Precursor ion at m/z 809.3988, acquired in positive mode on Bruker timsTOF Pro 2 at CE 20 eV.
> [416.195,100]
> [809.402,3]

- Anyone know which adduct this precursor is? [2M+Na]+
- Which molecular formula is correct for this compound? C23H27N3O3
